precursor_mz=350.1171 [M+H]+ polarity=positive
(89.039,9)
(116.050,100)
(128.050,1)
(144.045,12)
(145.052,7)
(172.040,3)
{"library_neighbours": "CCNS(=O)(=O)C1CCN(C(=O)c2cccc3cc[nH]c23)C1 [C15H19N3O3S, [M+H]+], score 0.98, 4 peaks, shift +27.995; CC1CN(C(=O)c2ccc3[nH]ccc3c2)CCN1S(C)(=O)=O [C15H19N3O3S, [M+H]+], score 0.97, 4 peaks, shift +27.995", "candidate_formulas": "C16H19N3O4S (+0.6 ppm), C11H26Cl2N3O3P (+2.7 ppm), C12H12F5N7 (+6.8 ppm), C16H19F4NOS (-7.2 ppm); 83 CHNOPSFCl formulas within 10 ppm", "formula": "C16H19N3O4S", "precursor_ion": "C16H20N3O4S+", "fragments": "145.052 C9H7NO+; 144.045 C9H6NO+; 116.050 C8H6N+", "smiles": "CS(=O)(=O)NC1CCCN(C(=O)c2cc(O)nc3ccccc23)C1", "instrument": "Bruker timsTOF Pro 2", "collision_energy": "60 eV", "ccs": "172.5"}
